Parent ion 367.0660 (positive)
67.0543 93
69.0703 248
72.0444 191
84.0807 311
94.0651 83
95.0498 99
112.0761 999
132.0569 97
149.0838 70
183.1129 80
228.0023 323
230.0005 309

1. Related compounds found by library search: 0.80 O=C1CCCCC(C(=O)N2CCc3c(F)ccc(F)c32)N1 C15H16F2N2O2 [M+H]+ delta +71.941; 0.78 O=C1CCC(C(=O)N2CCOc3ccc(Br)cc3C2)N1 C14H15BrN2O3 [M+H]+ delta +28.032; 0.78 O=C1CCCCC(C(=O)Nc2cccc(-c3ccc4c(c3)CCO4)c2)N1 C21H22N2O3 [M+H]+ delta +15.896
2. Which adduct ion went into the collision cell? [M+H]+
3. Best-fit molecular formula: C16H19BrN2O3
4. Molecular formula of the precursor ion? C16H20BrN2O3+
5. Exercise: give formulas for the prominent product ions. 228.0023 C9H11BrNO+, 112.0761 C6H10NO+, 84.0807 C5H10N+, 72.0444 C3H6NO+, 69.0703 C5H9+
6. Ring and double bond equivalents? 8
7. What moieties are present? amide; lactam; benzene ring; aryl bromide
8. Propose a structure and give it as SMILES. O=C1CCCCC(C(=O)N2CCOc3ccc(Br)cc3C2)N1
9. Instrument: Bruker timsTOF Pro 2
10. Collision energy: 40 eV
11. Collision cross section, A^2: 176.8
